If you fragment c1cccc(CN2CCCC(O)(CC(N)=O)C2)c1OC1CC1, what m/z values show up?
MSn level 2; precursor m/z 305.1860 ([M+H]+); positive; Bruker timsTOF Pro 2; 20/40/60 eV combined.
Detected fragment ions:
77.0387 9 C6H5+
79.0544 5 C6H7+
91.0544 100 C7H7+
103.0545 3 C8H7+
104.0621 3 C8H8+
107.0495 34 C7H7O+
115.0547 3 C9H7+
117.0704 6 C9H9+
119.0496 4 C8H7O+
119.0861 20 C9H11+
127.0550 4 C10H7+
128.0623 7 C10H8+
129.0698 6 C10H9+
131.0498 8 C9H7O+
132.0574 20 C9H8O+
145.0658 2 C10H9O+
147.0813 53 C10H11O+
287.1759 7 C17H23N2O2+
305.1869 100 C17H25N2O3+
Collision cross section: 168.2
